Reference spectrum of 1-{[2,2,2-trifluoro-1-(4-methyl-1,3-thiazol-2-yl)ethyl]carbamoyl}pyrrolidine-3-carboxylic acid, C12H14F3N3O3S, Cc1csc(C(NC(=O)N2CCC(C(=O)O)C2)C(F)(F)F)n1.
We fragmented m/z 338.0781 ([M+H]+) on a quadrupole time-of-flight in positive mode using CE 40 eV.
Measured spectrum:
<peak_mz>98.0610 116.0713 136.0380 142.0505 160.0029 180.0096 203.0091 223.0154</peak_mz>
<y>9 8 3 2 2 100 11 18</y>
<ion>"C5H8NO+" "C5H10NO2+" "" "C6H8NO3+" "" "" "" "C7H6F3N2OS+"</ion>
